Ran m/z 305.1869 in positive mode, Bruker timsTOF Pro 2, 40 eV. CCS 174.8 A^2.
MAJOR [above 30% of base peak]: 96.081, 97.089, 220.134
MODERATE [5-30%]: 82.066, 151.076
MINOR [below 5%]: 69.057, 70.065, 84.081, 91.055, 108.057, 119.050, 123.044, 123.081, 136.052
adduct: [M+H]+
neutral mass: 304.1787
precursor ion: C17H25N2O3+
fragments: 220.134 C13H18NO2+, 151.076 C9H11O2+, 97.089 C6H11N+, 96.081 C6H10N+, 84.081 C5H10N+, 82.066 C5H8N+
formula: C17H24N2O3
rdbe: 7
groups: amide, methoxy, tertiary amine, benzene ring, pyrrolidine
smiles: c1(OCCN2CCCC2C(=O)NC2CC2)ccc(OC)cc1
